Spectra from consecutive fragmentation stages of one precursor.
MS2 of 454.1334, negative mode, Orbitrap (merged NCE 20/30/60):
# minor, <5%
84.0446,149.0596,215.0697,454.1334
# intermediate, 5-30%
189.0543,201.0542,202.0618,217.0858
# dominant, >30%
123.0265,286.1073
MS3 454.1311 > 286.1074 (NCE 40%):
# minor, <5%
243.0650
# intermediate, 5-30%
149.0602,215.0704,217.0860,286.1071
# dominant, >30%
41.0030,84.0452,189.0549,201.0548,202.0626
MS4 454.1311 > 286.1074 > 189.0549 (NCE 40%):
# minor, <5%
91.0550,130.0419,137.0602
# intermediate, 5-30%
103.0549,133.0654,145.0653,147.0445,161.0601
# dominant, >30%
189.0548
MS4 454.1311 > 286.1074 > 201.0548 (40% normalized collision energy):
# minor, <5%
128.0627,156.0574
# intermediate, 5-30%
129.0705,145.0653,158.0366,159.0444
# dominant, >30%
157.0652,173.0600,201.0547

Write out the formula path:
C24H24NO6S- -(C8H8O2S)-> C16H16NO4- -(C5H7NO)-> C11H9O3-
C24H24NO6S- -(C8H8O2S)-> C16H16NO4- -(C4H7NO)-> C12H9O3-
1. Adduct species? [M-H]-
2. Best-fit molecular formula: C24H25NO6S
3. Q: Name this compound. EiM07-29140
4. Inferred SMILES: Cc1c(CCC(=O)NC(CSCc2ccccc2)C(=O)O)c(=O)oc2c(C)c(O)ccc12
